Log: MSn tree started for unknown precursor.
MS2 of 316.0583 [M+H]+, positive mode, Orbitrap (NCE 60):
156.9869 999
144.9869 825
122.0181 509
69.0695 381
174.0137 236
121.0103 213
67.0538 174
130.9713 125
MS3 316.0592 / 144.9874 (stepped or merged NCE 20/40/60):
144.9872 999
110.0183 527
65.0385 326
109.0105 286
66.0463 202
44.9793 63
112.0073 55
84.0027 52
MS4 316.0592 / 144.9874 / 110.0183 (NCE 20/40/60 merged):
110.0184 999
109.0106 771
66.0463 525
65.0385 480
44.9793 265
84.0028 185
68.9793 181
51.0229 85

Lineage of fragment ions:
C14H19ClNOS2+, minus C8H13NOS gives C6H6ClS+, minus Cl gives C6H6S+
Question: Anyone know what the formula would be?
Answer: C14H18ClNOS2
Question: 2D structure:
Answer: C1CCCC1SCC(=O)N1CCc2sc(Cl)cc2C1
